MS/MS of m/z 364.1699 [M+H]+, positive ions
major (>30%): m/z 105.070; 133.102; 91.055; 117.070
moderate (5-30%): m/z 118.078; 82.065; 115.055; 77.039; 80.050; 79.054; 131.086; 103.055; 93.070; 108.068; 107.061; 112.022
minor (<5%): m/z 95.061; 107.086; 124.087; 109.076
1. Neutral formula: C18H25N3O3S
2. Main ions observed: 133.102 C10H13+; 118.078 C9H10+; 117.070 C9H9+; 115.055 C9H7+; 82.065 C5H8N+
3. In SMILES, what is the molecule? Cc1nc(C2CCN(S(=O)(=O)c3c(C)c(C)cc(C)c3C)CC2)no1
4. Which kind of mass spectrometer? Bruker timsTOF Pro 2
5. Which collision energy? 60 eV
6. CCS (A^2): 181.0
